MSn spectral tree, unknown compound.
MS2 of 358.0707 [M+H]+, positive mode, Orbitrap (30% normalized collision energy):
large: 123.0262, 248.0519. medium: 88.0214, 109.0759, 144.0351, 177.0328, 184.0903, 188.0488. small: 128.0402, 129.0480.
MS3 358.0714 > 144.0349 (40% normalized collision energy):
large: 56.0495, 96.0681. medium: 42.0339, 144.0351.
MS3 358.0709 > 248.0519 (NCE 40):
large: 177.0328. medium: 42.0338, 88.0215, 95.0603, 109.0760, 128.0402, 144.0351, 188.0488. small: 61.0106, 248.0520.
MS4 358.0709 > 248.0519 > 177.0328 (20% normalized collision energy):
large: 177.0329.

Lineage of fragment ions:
C14H20N3O2S3+ -(C6H6S)-> C8H14N3O2S2+
State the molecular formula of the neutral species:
C14H19N3O2S3
Structure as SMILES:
Cc1nc(S(=O)(=O)N2CCSC(c3cccs3)CC2)cn1C
